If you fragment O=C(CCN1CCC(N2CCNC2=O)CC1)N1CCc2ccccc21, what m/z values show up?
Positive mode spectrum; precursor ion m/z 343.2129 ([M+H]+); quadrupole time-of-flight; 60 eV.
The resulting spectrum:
81.057;3,85.040;15,96.081;22,98.097;7,125.071;9,128.050;2,139.087;100,153.102;3
Collision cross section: 180.6
